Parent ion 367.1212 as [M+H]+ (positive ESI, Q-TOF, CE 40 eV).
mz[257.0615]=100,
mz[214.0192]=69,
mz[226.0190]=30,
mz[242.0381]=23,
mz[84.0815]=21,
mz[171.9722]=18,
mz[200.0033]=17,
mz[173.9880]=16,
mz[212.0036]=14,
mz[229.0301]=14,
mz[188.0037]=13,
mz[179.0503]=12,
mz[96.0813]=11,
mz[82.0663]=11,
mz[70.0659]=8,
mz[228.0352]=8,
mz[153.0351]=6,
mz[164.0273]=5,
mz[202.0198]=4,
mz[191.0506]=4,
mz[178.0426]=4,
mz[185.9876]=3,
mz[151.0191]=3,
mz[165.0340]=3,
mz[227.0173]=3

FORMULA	C16H20Cl2N6
FRAGMENTS	257.0615 C12H15Cl2N2+; 226.0190 C11H10Cl2N+; 214.0192 C10H10Cl2N+
SMILES	Clc1ccc(N2CCCN(Cc3nnnn3C3CC3)CC2)cc1Cl
